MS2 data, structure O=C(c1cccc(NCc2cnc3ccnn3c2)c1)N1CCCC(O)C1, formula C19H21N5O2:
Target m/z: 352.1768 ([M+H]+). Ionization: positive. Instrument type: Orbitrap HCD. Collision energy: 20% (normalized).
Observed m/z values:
84.0807 [100] (C5H10N+); 130.0653 [5] (C9H8N+); 251.0928 [33] (C14H11N4O+); 269.1035 [84]; 334.1664 [5] (C19H20N5O+); 352.1766 [45] (C19H22N5O2+)
